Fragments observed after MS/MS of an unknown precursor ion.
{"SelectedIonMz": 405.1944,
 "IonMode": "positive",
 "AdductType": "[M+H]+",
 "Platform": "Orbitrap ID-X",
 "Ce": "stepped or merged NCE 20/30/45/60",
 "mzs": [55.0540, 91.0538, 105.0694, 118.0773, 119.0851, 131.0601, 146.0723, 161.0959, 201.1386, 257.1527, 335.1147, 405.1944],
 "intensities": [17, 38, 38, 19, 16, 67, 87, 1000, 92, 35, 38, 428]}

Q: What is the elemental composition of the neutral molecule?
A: C20H28N4O3S
Q: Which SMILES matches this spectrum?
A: Cn1cc(S(=O)(=O)N2CCCN(C(=O)c3ccc(C(C)(C)C)cc3)CC2)cn1
